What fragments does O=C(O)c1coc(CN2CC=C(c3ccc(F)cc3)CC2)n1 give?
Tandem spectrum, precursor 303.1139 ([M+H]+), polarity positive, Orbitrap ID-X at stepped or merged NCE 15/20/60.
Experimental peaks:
(155.0449 | 1000) "C6H7N2O3+" / (190.1026 | 298) "C12H13FN+" / (42.0338 | 260) "C2H4N+" / (303.1141 | 117) "C16H16FN2O3+" / (146.0525 | 41) "C10H7F+" / (161.0760 | 38) "C11H10F+" / (126.0184 | 34) "C5H4NO3+"
